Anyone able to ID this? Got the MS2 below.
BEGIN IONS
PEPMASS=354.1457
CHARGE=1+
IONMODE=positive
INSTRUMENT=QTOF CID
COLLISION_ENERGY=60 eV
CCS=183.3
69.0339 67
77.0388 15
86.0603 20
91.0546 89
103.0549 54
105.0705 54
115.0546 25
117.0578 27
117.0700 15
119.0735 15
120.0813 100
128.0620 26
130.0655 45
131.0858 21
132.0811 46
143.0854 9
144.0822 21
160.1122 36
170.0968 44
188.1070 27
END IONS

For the [M+H]+ case the neutral comes to 354.1457 - 1.0073 = 353.1384 Da.
Mass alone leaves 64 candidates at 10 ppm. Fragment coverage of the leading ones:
C12H19N9O2S +0.5 ppm, 100%
C16H20FN3O5 -0.8 ppm, 100%
C17H24NO5P -2.2 ppm, 100%
C19H19N3O4 +2.5 ppm, 100%
C18H24ClNO4 -2.7 ppm, 100%
Tied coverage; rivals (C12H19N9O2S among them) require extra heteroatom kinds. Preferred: C19H19N3O4, +2.5 ppm, RDBE 12.
Which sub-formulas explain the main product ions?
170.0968 C12H12N+, loss of C7H8N2O4
160.1122 C11H14N+, loss of C8H6N2O4
132.0811 C9H10N+, loss of C10H10N2O4
130.0655 C9H8N+, loss of C10H12N2O4
120.0813 C8H10N+, loss of C11H10N2O4
105.0705 C8H9+, loss of C11H11N3O4
103.0549 C8H7+, loss of C11H13N3O4
91.0546 C7H7+, loss of C12H13N3O4; benzyl/tropylium
69.0339 C4H5O+, loss of C15H15N3O3
Pieces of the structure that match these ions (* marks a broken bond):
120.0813 *CC(N*)c1ccccc1
105.0705 *CC(*)c1ccccc1
103.0549 *CC(*)c1ccccc1
91.0546 *C(*)c1ccccc1
The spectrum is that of 6-{[2-(2-oxopyrrolidin-1-yl)-1-phenylethyl]carbamoyl}pyridine-2-carboxylic acid, C19H19N3O4, SMILES O=C(O)c1cccc(C(=O)NC(CN2CCCC2=O)c2ccccc2)n1.
